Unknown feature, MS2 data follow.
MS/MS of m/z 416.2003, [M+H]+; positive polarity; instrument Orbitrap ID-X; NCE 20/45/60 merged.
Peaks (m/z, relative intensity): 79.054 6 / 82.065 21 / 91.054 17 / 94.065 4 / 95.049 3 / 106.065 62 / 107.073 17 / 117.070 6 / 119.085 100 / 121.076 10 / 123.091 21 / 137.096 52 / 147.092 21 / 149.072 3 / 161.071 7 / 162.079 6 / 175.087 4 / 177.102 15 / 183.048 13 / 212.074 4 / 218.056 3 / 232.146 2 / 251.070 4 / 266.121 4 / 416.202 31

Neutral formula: C22H29N3O3S. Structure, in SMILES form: Cc1cc(C)c(S(=O)(=O)N2CCC(C(=O)NCc3ccc(C)nc3)CC2)c(C)c1.
